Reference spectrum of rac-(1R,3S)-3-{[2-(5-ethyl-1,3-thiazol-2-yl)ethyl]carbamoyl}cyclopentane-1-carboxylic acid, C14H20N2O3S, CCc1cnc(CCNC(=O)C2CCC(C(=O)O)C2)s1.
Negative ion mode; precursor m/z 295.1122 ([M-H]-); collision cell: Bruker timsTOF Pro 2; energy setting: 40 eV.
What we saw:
Mass = 95.051 110.007 110.025 112.076 124.023 126.038 138.056 156.067
intensity = 52 81 21 725 373 999 792 576
annotation = [C6H7O-] [C5H4NS-] [C5H4NO2-] [C6H10NO-] [C6H6NS-] [C6H8NS-] [C7H8NO2-] [C7H10NO3-]
